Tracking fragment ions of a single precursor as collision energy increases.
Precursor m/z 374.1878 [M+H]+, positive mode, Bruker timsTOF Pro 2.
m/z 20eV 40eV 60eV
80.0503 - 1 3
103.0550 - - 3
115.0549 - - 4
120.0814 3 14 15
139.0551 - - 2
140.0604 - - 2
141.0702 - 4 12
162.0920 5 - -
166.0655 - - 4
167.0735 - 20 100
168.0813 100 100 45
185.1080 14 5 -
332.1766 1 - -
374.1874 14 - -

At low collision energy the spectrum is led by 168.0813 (C12H10N+); at high energy, 167.0735 (C12H9N+) takes over.
Q: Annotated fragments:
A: 185.1080 C12H13N2+; 168.0813 C12H10N+; 167.0735 C12H9N+; 120.0814 C8H10N+
Q: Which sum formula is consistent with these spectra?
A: C23H23N3O2
Q: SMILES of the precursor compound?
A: CC(=O)NC(Cc1ccccc1)C(=O)NC(c1ccccc1)c1cccnc1
